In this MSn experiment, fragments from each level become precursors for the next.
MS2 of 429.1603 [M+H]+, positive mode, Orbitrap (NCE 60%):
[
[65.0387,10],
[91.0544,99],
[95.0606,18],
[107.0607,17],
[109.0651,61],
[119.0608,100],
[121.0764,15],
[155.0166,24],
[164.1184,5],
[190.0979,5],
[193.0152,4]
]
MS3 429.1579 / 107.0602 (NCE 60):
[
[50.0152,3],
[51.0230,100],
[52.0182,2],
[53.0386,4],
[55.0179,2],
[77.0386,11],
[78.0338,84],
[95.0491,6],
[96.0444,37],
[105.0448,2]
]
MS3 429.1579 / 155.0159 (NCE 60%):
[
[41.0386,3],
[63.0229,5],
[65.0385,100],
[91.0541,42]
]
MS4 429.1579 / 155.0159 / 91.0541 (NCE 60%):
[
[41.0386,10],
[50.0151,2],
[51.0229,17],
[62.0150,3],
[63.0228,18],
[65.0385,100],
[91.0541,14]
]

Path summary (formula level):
C21H25N4O4S+, minus C15H18N2O4S gives C6H7N2+
C21H25N4O4S+, minus C14H18N4O2 gives C7H7O2S+, minus O2S gives C7H7+
FORMULA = C21H24N4O4S
NAME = 1-(4-METHYLBENZENESULFONYL)-5-[4-(PYRIDIN-2-YL)PIPERAZINE-1-CARBONYL]PYRROLIDIN-2-ONE
SMILES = Cc1ccc(S(=O)(=O)N2C(=O)CCC2C(=O)N2CCN(c3ccccn3)CC2)cc1
